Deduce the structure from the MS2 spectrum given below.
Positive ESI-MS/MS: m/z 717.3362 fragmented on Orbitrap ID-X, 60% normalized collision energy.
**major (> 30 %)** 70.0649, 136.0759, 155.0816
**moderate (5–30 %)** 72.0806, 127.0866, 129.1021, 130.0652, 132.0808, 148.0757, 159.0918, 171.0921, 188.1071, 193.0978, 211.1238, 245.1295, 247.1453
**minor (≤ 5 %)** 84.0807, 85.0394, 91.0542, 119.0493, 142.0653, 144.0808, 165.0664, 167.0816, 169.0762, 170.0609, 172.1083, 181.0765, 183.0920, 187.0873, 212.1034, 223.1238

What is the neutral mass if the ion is [M+H]+? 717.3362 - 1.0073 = 716.3289 Da.
5 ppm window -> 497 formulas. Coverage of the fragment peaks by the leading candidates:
C34H44ClF3N10O2 0.0 ppm, 100%
C33H53FN4O8S2 +0.1 ppm, 100%
C37H48N8O3S2 -0.2 ppm, 100%
C36H44N8O8 +1.0 ppm, 100%
Equal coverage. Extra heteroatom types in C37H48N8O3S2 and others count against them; C36H44N8O8 stands (+1.0 ppm, RDBE 19).
Fragment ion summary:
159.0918 C10H11N2+, loss of C26H34N6O8; tryptophan immonium
136.0759 C8H10NO+, loss of C28H35N7O7; tyrosine immonium
132.0808 C9H10N+, loss of C27H35N7O8
72.0806 C4H10N+, loss of C32H35N7O8; valine immonium
70.0649 C4H8N+, loss of C32H37N7O8; pyrrolinium (proline/pyrrolidine immonium)
Fragment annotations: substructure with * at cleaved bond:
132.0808 *Cc1c[nH]c2ccccc12
These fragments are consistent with Cyclo(glycyltryptophylprolylglycylvalylglycyltyrosyl), C36H44N8O8 (CC(C)C1NC(=O)CNC(=O)C2CCCN2C(=O)C(Cc2c[nH]c3ccccc23)NC(=O)CNC(=O)C(Cc2ccc(O)cc2)NC(=O)CNC1=O).
